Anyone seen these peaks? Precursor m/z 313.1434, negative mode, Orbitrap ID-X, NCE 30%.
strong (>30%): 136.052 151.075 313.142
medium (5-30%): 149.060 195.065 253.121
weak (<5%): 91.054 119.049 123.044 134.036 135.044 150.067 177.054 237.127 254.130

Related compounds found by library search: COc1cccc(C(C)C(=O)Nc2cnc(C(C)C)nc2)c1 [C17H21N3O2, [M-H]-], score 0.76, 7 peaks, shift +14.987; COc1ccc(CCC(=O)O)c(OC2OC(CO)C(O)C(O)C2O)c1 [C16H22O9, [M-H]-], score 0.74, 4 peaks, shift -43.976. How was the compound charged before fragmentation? [M-H]-. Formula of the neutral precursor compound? C19H22O4. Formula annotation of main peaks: 253.121 C17H17O2-, 195.065 C10H11O4-, 151.075 C9H11O2-, 149.060 C9H9O2-, 136.052 C8H8O2-. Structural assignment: COc1ccc(CCC(=O)O)cc1OCCCc1ccccc1.
